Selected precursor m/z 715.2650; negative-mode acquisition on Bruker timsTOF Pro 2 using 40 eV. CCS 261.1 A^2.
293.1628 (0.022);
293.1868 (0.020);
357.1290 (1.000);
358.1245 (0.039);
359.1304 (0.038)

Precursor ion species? [2M-H]-. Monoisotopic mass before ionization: 358.1351. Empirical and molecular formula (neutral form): C19H22N2O3S. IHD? 10.
